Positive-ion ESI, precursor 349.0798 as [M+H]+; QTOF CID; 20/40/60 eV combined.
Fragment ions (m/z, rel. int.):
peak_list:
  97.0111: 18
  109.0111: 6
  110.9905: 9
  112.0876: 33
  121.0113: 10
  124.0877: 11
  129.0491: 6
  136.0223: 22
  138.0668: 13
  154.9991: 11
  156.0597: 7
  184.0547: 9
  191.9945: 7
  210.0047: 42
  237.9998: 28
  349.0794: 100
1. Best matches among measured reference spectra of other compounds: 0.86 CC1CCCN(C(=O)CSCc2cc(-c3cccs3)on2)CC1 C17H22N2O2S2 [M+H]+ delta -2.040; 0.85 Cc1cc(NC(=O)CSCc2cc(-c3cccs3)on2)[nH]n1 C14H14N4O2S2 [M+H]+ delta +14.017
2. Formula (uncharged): C15H16N4O2S2
3. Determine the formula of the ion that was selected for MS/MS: C15H17N4O2S2+
4. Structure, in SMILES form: C(SCC(=O)Nc1cc(C)nn1C)c1cc(-c2cccs2)on1
